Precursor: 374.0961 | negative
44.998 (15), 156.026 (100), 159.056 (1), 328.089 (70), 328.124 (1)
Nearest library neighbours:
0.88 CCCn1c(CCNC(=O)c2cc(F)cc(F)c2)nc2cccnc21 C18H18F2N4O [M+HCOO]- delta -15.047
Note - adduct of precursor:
[M+HCOO]-
Formulas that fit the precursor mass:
C12H19N5O2S2 (-0.4 ppm), C17H13F2N3O2 (+1.0 ppm), C11H15N5O7 (+2.3 ppm), C12H14ClF2N7 (+3.6 ppm), C9H20FN5O3S2 (-3.8 ppm); 33 CHNOPSFCl formulas within 5 ppm
Molecular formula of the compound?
C17H13F2N3O2
Precursor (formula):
C18H14F2N3O4-
Which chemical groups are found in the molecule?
amide, benzene ring, aryl fluoride
Structure, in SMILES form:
O=C(NCCc1nnc(-c2ccccc2)o1)c1ccc(F)c(F)c1
Instrument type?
Orbitrap ID-X
Energy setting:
15% (normalized)
